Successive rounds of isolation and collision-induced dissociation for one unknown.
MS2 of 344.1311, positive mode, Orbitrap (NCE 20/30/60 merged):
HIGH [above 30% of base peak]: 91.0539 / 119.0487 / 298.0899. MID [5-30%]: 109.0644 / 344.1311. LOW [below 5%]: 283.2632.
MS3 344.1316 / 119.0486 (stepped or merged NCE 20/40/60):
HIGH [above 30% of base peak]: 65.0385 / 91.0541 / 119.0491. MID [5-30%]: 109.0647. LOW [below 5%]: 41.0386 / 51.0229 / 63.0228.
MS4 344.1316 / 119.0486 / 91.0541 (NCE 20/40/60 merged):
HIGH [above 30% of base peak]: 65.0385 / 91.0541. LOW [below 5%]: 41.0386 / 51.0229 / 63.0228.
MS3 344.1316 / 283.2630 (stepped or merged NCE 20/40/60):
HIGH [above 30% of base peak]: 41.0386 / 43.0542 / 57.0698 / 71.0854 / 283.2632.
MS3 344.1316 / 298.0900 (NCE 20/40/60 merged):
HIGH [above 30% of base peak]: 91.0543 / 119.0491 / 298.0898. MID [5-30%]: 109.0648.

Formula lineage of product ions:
C19H22NO3S+, minus C11H15NO2S gives C8H7O+, minus CO gives C7H7+
C19H22NO3S+, minus C2H6O gives C17H16NO2S+
ADDUCT	[M+H]+
FORMULA	C19H21NO3S
SMILES	CCOC(=O)c1c(NC(=O)c2cccc(C)c2)sc2c1CCCC2
NAME	ethyl 2-[(3-methylbenzoyl)amino]-4,5,6,7-tetrahydro-1-benzothiophene-3-carboxylate
